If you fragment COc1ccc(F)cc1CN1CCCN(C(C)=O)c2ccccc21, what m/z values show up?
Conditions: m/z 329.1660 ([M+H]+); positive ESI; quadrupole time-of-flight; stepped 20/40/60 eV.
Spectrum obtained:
| m/z | rel. int. | ion |
|---|---|---|
| 83.030 | 15 | C5H4F+ |
| 109.045 | 100 | C7H6F+ |
| 111.061 | 9 | C7H8F+ |
| 139.056 | 89 | C8H8FO+ |
| 148.100 | 9 | C9H12N2+ |
| 259.125 | 16 | C15H16FN2O+ |
| 287.156 | 70 | C17H20FN2O+ |
| 329.167 | 20 | C19H22FN2O2+ |
Ion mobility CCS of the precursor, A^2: 170.8
